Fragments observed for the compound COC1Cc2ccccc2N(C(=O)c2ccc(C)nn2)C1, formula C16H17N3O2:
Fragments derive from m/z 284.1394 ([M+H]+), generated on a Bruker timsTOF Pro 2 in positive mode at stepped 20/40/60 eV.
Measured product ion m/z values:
252.114 100 C15H14N3O+
130.066 45 C9H8N+
284.140 41 C16H18N3O2+
158.061 22 C10H8NO+
121.041 13 C6H5N2O+
95.061 9 C5H7N2+
234.103 7 C15H12N3+
93.045 7 C5H5N2+
132.082 6 C9H10N+
129.058 5 C9H7N+
103.055 4 C8H7+
115.055 3 C9H7+
